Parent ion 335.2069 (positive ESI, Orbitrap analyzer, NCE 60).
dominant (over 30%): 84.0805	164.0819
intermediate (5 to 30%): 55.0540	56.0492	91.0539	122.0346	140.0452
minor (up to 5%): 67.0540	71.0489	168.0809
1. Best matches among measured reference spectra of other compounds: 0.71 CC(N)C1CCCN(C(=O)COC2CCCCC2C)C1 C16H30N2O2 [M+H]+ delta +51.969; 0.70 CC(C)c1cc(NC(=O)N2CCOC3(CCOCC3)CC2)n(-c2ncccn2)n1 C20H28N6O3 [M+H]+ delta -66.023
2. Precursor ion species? [M+H]+
3. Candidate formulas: C12H27ClN8O (0.0 ppm), C11H27N8O2P (+0.5 ppm), C12H26F4N4O2 (+1.3 ppm), C16H30O7 (+1.4 ppm), C17H26N4O3 (-2.6 ppm); 11 CHNOPSFCl formulas within 5 ppm
4. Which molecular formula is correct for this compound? C17H26N4O3
5. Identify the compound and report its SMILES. O=C(Nc1cc2n(n1)CCCC2)N1CCC(OC2CCOC2)CC1
